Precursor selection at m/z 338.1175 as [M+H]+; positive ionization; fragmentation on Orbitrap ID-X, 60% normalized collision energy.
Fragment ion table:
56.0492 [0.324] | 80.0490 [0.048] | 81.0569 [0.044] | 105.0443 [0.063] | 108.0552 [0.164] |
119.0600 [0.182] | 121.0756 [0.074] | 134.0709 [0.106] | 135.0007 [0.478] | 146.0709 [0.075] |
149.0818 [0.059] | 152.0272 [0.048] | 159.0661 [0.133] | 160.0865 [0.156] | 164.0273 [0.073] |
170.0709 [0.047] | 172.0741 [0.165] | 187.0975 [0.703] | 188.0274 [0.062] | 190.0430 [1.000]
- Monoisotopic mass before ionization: 337.1110
- Formula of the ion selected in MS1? C16H16N7S+
- Which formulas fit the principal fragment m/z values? 190.0430 C9H8N3S+; 187.0975 C10H11N4+; 172.0741 C9H8N4+; 160.0865 C9H10N3+; 159.0661 C8H7N4+; 135.0007 C6H3N2S+; 134.0709 C7H8N3+; 56.0492 C3H6N+
- Identify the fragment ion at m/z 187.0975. C10H11N4+
- Which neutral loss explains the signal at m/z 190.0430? C7H8N4
- So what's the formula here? C16H15N7S
- Degree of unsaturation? 13
- Which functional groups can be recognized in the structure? aniline nitrogen; thiophene; pyrazole; pyrimidine
- Top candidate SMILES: Cc1cc(NC2CN(c3ncnc4ccsc34)C2)n2nccc2n1
